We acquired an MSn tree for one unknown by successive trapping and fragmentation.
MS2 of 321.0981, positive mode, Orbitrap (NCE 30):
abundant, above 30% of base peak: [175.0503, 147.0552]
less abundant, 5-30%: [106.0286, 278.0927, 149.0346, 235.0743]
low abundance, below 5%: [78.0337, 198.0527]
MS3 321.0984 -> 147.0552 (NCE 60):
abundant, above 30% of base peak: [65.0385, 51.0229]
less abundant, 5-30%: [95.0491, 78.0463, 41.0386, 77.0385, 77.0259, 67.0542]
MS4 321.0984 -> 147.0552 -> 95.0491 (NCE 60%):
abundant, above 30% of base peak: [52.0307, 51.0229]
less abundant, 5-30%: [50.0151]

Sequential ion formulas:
C17H13N4O3+ -(C9H6N2O2)-> C8H7N2O+ -(C2N2)-> C6H7O+
- Which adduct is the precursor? [M+H]+
- Top-ranked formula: C17H12N4O3
- Identify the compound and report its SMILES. o1nc(-c2nc(-c3ccc(OC)cc3)no2)cc1-c1cccnc1
- Compound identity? 3-{3-[3-(4-methoxyphenyl)-1,2,4-oxadiazol-5-yl]-1,2-oxazol-5-yl}pyridine
